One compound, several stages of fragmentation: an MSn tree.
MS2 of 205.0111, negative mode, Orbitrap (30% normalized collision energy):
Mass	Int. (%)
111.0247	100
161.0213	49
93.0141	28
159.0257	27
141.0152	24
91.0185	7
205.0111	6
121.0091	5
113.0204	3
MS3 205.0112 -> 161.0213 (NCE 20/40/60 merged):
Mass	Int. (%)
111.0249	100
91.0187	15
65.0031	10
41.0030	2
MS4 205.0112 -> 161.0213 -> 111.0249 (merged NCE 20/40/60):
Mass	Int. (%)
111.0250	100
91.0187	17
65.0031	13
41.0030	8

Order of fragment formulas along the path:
C8H4F3O3- -(CO2)-> C7H4F3O- -(CF2)-> C6H4FO-
ADDUCT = [M-H]-
FORMULA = C8H5F3O3
SMILES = O=C(O)c1ccc(OC(F)F)c(F)c1
NAME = 4-(difluoromethoxy)-3-fluorobenzoic acid
